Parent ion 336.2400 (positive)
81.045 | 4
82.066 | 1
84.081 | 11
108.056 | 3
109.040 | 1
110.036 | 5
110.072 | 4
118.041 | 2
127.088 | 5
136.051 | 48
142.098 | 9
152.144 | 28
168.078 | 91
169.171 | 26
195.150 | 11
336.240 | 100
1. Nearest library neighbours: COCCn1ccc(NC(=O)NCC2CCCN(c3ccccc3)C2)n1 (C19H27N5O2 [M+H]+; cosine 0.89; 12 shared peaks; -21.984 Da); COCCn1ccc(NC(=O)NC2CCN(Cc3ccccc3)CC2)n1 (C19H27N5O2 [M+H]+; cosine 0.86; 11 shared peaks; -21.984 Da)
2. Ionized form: [M+H]+
3. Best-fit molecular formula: C17H29N5O2
4. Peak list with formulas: 195.150 C11H19N2O+, 169.171 C10H21N2+, 168.078 C7H10N3O2+, 152.144 C10H18N+, 136.051 C6H6N3O+
5. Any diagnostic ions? 84.081 = tetrahydropyridinium (piperidine type)
6. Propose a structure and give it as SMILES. COCCn1ccc(NC(=O)NC2CCN(C3CCCC3)CC2)n1
7. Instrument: Bruker timsTOF Pro 2
8. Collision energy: 20/40/60 eV combined
9. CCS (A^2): 186.5
